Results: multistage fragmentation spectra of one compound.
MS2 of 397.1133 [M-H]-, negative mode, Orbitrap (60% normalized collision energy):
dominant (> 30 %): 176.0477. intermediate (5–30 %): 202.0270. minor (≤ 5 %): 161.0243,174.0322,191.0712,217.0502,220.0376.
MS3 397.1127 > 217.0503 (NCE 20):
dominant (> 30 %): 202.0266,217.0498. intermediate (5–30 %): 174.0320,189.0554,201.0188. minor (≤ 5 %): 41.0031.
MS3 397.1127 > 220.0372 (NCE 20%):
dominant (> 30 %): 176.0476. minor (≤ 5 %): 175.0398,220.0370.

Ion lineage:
C18H21O10- -(C6H12O6)-> C12H9O4-
C18H21O10- -(C7H13O5)-> C11H8O5-
formula: C18H22O10
smiles: COc1c(OC2OC(CO)C(O)C(O)C2O)c(CCC(=O)O)cc2ccoc12
name: Cnidioside B
